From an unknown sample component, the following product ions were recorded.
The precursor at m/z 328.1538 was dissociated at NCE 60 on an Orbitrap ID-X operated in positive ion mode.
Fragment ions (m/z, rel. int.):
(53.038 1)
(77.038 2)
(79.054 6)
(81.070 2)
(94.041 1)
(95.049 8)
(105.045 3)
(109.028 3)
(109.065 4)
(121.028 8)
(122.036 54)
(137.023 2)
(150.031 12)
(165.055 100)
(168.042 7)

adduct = [M+H]+
formula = C19H21NO4
groups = amide, methoxy, benzene ring
smiles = COc1cccc(C(=O)NCC2Cc3ccccc3CO2)c1OC
